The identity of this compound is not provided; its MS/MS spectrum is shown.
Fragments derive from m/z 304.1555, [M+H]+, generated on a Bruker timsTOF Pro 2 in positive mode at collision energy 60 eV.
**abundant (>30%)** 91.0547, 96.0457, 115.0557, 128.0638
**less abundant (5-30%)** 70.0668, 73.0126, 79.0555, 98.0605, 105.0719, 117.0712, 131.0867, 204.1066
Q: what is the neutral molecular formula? C17H21NO4. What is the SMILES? O=C(O)C1CCN(C(=O)C2CCCOC2c2ccccc2)C1. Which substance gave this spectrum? 1-(2-phenyloxane-3-carbonyl)pyrrolidine-3-carboxylic acid.
